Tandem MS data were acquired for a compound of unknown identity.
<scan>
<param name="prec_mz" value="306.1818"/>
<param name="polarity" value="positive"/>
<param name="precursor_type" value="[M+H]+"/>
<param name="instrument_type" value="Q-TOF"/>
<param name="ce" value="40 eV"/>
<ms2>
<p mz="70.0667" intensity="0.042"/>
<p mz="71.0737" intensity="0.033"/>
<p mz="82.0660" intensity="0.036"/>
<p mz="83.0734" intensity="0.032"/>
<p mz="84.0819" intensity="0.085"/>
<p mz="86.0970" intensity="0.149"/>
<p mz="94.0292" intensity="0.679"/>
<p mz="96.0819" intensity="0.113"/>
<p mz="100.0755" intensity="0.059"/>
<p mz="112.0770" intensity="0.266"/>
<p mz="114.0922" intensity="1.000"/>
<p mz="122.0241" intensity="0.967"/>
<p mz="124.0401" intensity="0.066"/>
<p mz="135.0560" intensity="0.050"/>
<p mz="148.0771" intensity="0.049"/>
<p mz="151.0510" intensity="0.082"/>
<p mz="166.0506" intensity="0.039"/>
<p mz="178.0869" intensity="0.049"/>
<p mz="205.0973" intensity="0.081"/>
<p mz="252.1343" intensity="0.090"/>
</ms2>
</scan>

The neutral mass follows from [M+H]+ as 306.1818 - 1.0073 = 305.1745 Da.
How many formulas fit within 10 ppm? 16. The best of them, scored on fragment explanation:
C9H23N9OS -0.3 ppm, 69%
C16H23N3O3 +1.9 ppm, 100%
C11H24ClN7O +4.7 ppm, 80%
C10H24N7O2P +5.3 ppm, 70%
C9H20FN9O2 +7.0 ppm, 72%
C16H23N3O3 is favoured by the fragmentation data (+1.9 ppm; RDBE 7).
Explaining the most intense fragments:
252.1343 C12H18N3O3+, loss of C4H6
151.0510 C7H7N2O2+, loss of C9H17NO
122.0241 C6H4NO2+, loss of C10H20N2O
114.0922 C6H12NO+, loss of C10H12N2O2
112.0770 C6H10NO+, loss of C10H14N2O2
96.0819 C6H10N+, loss of C10H14N2O3
94.0292 C5H4NO+, loss of C11H20N2O2
86.0970 C5H12N+, loss of C11H12N2O3
84.0819 C5H10N+, loss of C11H14N2O3
Fragmentation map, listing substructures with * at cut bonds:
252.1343 *N(CC1CN(C)CCO1)C(=O)c1cncc(O)c1
122.0241 *C(=O)c1cncc(O)c1
114.0922 *CC1CN(C)CCO1
112.0770 *CC1CN(C)CCO1
Annotation: CN1CCOC(CN(CC2CC2)C(=O)c2cncc(O)c2)C1, C16H23N3O3
